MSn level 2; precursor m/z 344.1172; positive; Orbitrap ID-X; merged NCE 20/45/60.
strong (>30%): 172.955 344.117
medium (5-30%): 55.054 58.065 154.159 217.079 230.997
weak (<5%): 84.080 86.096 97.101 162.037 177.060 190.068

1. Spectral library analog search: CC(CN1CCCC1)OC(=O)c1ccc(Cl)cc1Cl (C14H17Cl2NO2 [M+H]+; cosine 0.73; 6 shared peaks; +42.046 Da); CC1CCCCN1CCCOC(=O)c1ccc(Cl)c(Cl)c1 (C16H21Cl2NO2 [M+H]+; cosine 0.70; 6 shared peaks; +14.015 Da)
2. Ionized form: [M+H]+
3. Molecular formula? C17H23Cl2NO2
4. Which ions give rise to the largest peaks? 230.997 C10H9Cl2O2+; 172.955 C7H3Cl2O+; 154.159 C10H20N+
5. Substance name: 1-(2,6-dimethylpiperidin-1-yl)propan-2-yl 2,4-dichlorobenzoate
6. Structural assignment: CC(CN1C(C)CCCC1C)OC(=O)c1ccc(Cl)cc1Cl
